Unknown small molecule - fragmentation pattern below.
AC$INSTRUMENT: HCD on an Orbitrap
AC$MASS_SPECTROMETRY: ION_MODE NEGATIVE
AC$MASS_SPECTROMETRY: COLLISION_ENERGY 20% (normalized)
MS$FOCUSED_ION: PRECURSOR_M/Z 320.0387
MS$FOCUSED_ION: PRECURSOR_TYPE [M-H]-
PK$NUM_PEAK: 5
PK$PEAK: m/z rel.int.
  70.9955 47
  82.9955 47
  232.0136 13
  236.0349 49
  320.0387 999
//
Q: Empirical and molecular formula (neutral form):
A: C18H11NO3S
Q: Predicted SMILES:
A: O=C(Nc1ccc2c(=O)c3ccccc3oc2c1)c1cccs1
